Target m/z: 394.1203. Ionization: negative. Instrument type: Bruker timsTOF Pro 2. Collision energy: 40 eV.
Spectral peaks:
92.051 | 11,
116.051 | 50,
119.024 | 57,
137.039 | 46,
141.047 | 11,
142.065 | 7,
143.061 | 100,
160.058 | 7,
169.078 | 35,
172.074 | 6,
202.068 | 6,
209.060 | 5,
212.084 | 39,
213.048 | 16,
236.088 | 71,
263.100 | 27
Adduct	[M-H]-
Formula	C21H18FN3O4
Smiles	N1(C(=O)c2cc(C(=O)O)nn2-c2ccccc2)CCOC(c2cccc(F)c2)C1
